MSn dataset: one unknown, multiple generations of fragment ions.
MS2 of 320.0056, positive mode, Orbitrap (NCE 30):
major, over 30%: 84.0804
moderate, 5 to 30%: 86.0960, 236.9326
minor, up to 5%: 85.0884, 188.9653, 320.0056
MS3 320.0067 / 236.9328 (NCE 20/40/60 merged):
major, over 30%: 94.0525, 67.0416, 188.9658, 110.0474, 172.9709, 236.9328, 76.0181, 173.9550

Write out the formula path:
C10H15BrN3O2S+, minus C5H9N gives C5H6BrN2O2S+
adduct	[M+H]+
formula	C10H14BrN3O2S
smiles	Nc1ncc(Br)cc1S(=O)(=O)N1CCCCC1
